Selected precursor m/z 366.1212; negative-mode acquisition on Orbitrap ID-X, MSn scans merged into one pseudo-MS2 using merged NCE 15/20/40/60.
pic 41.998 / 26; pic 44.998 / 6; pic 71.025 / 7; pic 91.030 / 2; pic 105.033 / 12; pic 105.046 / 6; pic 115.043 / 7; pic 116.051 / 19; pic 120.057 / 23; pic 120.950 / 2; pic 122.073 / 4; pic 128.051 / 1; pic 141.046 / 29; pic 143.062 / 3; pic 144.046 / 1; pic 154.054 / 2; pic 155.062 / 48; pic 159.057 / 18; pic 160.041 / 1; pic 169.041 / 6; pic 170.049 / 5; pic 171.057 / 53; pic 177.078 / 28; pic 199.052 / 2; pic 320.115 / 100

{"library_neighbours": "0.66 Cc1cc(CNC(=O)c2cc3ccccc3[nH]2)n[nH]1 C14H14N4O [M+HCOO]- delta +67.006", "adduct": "[M+HCOO]-", "candidate_formulas": "C11H20ClF4N3O (-0.3 ppm), C9H17ClFN9O (+0.4 ppm), C17H15N5O2 (+1.3 ppm), C13H24Cl2F3N (-2.5 ppm), C9H19N7O4S (+3.3 ppm); 22 CHNOPSFCl formulas within 5 ppm", "formula": "C17H15N5O2", "smiles": "n1c(-c2cccn2C)noc1CNC(=O)c1ccc2[nH]ccc2c1"}
